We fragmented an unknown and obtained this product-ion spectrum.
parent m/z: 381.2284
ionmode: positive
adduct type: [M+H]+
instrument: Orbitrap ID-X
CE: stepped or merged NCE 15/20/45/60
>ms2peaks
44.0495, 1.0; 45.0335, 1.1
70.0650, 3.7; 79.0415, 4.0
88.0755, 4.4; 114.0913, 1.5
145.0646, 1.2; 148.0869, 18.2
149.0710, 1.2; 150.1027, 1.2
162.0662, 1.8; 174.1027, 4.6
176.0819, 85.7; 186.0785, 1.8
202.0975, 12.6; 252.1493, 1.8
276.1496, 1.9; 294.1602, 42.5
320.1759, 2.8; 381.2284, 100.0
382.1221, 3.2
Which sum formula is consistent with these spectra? C22H28N4O2. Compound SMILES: Cc1cccc(C2CC(=O)c3c(C)nc(N4CCN(CCO)CC4)nc3C2)c1. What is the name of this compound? 2-[4-(2-hydroxyethyl)piperazin-1-yl]-4-methyl-7-(3-methylphenyl)-7,8-dihydroquinazolin-5(6H)-one.
